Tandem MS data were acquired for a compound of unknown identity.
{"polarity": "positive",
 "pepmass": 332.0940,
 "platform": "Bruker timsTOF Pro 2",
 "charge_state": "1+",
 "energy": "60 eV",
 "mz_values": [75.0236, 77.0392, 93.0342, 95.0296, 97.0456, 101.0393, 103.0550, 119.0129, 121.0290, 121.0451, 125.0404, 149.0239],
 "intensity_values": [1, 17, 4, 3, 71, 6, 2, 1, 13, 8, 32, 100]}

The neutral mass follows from [M+H]+ as 332.0940 - 1.0073 = 331.0867 Da.
Accurate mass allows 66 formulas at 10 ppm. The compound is C17H14FNO5 (+3.4 ppm, 11 rings plus double bonds).
My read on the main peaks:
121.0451 C8H6F+, loss of C9H9NO5
97.0456 C6H6F+, loss of C11H9NO5
95.0296 C6H4F+, loss of C11H11NO5
Output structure c12cccc(C(=O)NC(CC(=O)O)c3ccc(F)cc3)c1OCO2, formula C17H14FNO5.
